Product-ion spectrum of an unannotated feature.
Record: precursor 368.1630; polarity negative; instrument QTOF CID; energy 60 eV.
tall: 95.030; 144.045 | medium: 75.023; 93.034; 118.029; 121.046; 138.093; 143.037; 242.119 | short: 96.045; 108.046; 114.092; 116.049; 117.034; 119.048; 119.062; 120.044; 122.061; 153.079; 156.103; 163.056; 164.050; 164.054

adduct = [M+HCOO]-
formula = C16H22FN3O3
smiles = CC(NC(=O)CC(NC(N)=O)c1ccccc1F)C1CCCO1
